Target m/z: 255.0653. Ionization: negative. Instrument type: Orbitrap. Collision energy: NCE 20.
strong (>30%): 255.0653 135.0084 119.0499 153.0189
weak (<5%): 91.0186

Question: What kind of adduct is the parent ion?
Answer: [M-H]-
Question: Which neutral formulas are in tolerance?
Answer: C10H13ClN4O2 (-0.5 ppm), C15H12O4 (-3.8 ppm), C9H17ClO6 (+4.7 ppm); 16 CHNOPSFCl formulas within 5 ppm
Question: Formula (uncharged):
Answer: C15H12O4
Question: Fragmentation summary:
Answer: 135.0084 C7H3O3-; 119.0499 C8H7O-
Question: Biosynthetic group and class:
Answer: Shikimates and Phenylpropanoids / Flavonoids
Question: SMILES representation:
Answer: O=C1CC(c2ccc(O)cc2)Oc2cc(O)ccc21
Question: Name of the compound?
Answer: Liquiritigenin
Question: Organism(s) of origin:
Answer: Glycyrrhiza uralensis, Glycyrrhiza glabra, Pterocarpus marsupium and others
